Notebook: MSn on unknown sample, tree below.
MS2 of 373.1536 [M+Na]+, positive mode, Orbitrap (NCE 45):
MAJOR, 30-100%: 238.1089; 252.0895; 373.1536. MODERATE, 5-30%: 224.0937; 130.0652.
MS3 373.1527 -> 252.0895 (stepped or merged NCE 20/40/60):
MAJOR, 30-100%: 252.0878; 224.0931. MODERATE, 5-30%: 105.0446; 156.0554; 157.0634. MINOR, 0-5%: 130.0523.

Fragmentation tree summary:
C21H22N2NaO3+ -(C6H10NaO)-> C15H12N2O2+
Give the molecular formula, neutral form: C21H22N2O3
Structure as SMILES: C(=O)(COc1ccccc1)Nc1ccc2c(c1)N(C(=O)C1CC1)CCC2
